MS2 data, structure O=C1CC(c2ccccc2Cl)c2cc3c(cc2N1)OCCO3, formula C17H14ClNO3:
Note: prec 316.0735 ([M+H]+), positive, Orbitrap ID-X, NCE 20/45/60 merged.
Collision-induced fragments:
137.015 (7) C8H6Cl+, 150.055 (8) C8H8NO2+, 178.050 (8) C9H8NO3+, 186.055 (10) C11H8NO2+, 204.065 (27) C11H10NO3+, 238.086 (27) C15H12NO2+, 274.063 (10) C15H13ClNO2+, 316.073 (100) C17H15ClNO3+
